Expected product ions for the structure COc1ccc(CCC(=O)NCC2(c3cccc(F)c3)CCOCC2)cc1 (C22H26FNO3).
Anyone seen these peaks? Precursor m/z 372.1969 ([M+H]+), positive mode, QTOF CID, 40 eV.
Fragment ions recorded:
121.065 100
147.061 23
175.092 14
109.045 12
149.077 7
163.092 3
135.081 2
160.069 2
210.129 2
Collision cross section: 187.7
